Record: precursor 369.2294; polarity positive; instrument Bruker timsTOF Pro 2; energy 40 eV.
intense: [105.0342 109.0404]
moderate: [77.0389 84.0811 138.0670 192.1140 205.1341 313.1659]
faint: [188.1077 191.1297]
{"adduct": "[M+H]+", "neutral_mass": "368.2212", "precursor_ion": "C21H29N4O2+", "fragments": "109.0404 C5H5N2O+, 105.0342 C7H5O+, 84.0811 C5H10N+", "diagnostic_ions": "105.0342 = benzoyl, 84.0811 = tetrahydropyridinium (piperidine type), 77.0389 = phenyl", "formula": "C21H28N4O2", "rdbe": "10", "groups": "amide, benzene ring, piperidine, pyrazole", "smiles": "Cc1cc(C(=O)N2CCC(NC(=O)c3ccccc3)CC2)nn1C(C)(C)C", "name": "N-[1-(1-tert-butyl-5-methyl-1H-pyrazole-3-carbonyl)piperidin-4-yl]benzamide"}
